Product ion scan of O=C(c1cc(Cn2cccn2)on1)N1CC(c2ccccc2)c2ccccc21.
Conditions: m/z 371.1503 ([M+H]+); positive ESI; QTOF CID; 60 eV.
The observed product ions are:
|Ion m/z|RelativeIntensity %|
|---:|---:|
|77.0392|2|
|91.0545|4|
|116.0498|7|
|117.0568|4|
|151.0547|9|
|152.0621|8|
|165.0706|7|
|167.0854|14|
|176.0624|24|
|177.0698|28|
|193.0891|17|
|194.0968|21|
|202.0656|4|
|203.0735|54|
|204.0813|100|
CCS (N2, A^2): 189.9
